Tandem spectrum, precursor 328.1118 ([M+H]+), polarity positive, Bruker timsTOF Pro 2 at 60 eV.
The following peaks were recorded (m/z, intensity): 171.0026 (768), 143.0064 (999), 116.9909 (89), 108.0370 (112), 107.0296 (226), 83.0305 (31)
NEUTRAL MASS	327.1037
PRECURSOR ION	C16H20ClFNO3+
FRAGMENTS	171.0026 C8H5ClFO+; 143.0064 C7H5ClF+; 108.0370 C7H5F+; 107.0296 C7H4F+
FORMULA	C16H19ClFNO3
RDBE	7
GROUPS	carboxylic acid; amide; benzene ring; piperidine; aryl fluoride; aryl chloride
SMILES	Clc1cc(F)c(C)cc1C(=O)N1CCCC(CCC(=O)O)C1
